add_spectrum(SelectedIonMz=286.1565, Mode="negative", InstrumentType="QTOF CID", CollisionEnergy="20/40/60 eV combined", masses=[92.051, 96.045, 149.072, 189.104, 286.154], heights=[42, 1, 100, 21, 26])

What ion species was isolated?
[M-H]-
Monoisotopic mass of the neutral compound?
287.1634
Precursor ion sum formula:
C16H20N3O2-
Note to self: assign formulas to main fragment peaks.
189.104 C11H13N2O-, 149.072 C8H9N2O-, 92.051 C6H6N-
Any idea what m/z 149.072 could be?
C8H9N2O-
Loss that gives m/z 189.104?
C5H7NO
From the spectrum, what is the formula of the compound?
C16H21N3O2
Hydrogen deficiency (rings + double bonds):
8
Anyone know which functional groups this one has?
amide; secondary amine; benzene ring
Structure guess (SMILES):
CCC(NCC(=O)Nc1ccccc1)c1c(C)noc1C
Compound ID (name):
2-{[1-(3,5-dimethyl-1,2-oxazol-4-yl)propyl]amino}-N-phenylacetamide
